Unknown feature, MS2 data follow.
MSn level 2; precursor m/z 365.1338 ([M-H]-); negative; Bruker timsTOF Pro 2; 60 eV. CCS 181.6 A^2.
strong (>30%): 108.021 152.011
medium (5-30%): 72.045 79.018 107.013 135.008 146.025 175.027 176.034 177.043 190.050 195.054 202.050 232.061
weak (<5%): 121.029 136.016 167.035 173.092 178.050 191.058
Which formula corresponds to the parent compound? C17H22N2O7
Annotated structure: c1c(OC)ccc(O)c1C(=O)N1CCOC(CN(CC(=O)O)C(C)=O)C1
Compound: 2-(N-{[4-(2-hydroxy-5-methoxybenzoyl)morpholin-2-yl]methyl}acetamido)acetic acid
